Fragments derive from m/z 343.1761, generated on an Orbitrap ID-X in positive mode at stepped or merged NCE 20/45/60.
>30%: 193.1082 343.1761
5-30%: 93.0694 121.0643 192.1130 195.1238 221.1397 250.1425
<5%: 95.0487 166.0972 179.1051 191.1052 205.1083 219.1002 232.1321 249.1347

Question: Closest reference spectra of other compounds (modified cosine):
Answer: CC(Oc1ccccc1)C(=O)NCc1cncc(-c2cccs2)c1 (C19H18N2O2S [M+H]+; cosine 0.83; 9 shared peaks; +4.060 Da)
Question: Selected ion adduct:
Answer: [M+H]+
Question: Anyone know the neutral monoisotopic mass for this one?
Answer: 342.1692
Question: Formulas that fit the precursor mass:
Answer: C18H30O2S2 (+0.3 ppm), C18H22N4O3 (-1.1 ppm), C17H30Cl2F2 (-1.3 ppm), C12H23N8O2P (+1.9 ppm); 25 CHNOPSFCl formulas within 5 ppm
Question: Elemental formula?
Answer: C18H22N4O3
Question: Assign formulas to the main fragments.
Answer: 221.1397 C11H17N4O+, 195.1238 C9H15N4O+, 193.1082 C9H13N4O+, 121.0643 C8H9O+, 93.0694 C7H9+
Question: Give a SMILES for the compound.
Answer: CC(Oc1ccccc1)C(=O)NCc1nccc(N2CCOCC2)n1
